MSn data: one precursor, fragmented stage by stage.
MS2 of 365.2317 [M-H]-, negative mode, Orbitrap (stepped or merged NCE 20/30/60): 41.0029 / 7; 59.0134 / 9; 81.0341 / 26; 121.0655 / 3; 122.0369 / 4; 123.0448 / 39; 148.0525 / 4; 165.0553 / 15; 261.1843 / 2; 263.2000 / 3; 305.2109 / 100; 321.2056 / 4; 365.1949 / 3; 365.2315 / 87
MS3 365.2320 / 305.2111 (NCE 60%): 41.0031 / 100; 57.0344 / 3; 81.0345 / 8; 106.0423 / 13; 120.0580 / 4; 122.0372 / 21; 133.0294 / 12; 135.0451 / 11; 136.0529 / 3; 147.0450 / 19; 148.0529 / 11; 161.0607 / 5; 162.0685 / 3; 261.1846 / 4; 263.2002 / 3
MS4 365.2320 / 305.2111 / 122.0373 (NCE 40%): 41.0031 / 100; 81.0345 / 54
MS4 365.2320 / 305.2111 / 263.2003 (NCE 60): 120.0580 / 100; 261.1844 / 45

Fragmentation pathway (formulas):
C21H33O5-, minus C2H4O2 gives C19H29O3-, minus C12H23O gives C7H6O2-
C21H33O5-, minus C2H4O2 gives C19H29O3-, minus C2H2O gives C17H27O2-
Elemental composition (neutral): C21H34O5. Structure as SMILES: CC(=O)OC(CCCCCCCCCC(C)O)Cc1cc(O)cc(O)c1.
